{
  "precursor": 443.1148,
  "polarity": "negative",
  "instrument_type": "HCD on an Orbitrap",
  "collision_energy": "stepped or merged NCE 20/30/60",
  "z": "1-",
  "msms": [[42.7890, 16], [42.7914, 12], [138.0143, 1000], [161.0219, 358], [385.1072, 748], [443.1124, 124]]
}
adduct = [M-H]-
formula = C21H23F3O5S
fragments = 385.1072 C19H20F3O3S-, 161.0219 C7H4F3O-, 138.0143 C7H6OS-
rdbe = 9
smiles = CCOC(COc1ccc(C(F)(F)F)cc1)CSc1ccc(OCC(=O)O)c(C)c1
name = Seladelpar
